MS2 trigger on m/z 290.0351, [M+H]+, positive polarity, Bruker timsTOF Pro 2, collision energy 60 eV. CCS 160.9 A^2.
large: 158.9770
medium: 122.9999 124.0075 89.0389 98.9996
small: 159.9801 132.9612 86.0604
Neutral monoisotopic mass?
289.0272
Report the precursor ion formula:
C12H14Cl2NO3+
Write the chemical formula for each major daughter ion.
158.9770 C7H5Cl2+; 124.0075 C7H5Cl+; 122.9999 C7H4Cl+; 89.0389 C7H5+
Can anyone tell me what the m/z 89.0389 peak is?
C7H5+
What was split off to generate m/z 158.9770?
C5H9NO3
Empirical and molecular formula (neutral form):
C12H13Cl2NO3
Unsaturation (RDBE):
6
Functional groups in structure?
carboxylic acid; amide; benzene ring; aryl chloride
Name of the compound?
3-[2-(2,4-dichlorophenyl)-N-methylacetamido]propanoic acid
Assigned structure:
CN(CCC(=O)O)C(=O)Cc1ccc(Cl)cc1Cl
